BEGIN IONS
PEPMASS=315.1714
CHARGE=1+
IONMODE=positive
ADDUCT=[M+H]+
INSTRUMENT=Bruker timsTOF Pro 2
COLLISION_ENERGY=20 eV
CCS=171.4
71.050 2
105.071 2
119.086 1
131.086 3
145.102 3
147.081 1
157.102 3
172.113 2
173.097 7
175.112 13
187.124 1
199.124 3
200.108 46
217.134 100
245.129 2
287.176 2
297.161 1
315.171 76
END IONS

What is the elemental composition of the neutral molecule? C18H22N2O3. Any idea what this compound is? 3-[4-(4-methylphenyl)oxan-4-yl]-5-[(2S)-oxolan-2-yl]-1,2,4-oxadiazole. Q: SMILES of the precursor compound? Cc1ccc(C2(c3noc(C4CCCO4)n3)CCOCC2)cc1.
